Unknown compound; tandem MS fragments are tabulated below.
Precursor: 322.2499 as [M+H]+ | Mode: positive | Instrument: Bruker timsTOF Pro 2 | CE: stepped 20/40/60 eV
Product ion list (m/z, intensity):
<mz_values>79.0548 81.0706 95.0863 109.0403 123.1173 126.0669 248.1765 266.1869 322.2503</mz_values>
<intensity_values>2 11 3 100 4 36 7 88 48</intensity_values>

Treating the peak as [M+H]+ leaves a neutral of 322.2499 - 1.0073 = 321.2426 Da.
Formula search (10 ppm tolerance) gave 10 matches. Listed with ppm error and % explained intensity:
C11H31N9S +1.0 ppm, 45%
C18H31N3O2 +3.1 ppm, 100%
C13H32ClN7 +5.8 ppm, 78%
C18H31N3O2 explains m/z 126.0669 as C5H8N3O+, a fragment for which C13H32ClN7 has no subformula.
Selected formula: C18H31N3O2 (error +3.1 ppm, RDBE 5).
What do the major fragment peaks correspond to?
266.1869 C14H24N3O2+, loss of butene (C4H8)
248.1765 C14H22N3O+, loss of C4H10O
126.0669 C5H8N3O+, loss of C13H24O
123.1173 C9H15+, loss of C9H17N3O2
109.0403 C5H5N2O+, loss of C13H27NO
95.0863 C7H11+, loss of C11H21N3O2
81.0706 C6H9+, loss of C12H23N3O2
The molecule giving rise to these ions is Cc1cc(C(=O)NC(CCO)C2CCCCC2)nn1C(C)(C)C (C18H31N3O2).
